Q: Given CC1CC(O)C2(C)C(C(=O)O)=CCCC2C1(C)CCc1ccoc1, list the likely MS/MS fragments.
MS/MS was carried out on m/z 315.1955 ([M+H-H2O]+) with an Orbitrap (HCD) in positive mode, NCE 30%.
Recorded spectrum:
(81.033,59%)
(81.069,20%)
(95.048,47%)
(125.059,100%)
(203.143,20%)
(269.190,90%)
(297.185,65%)
(315.196,28%)
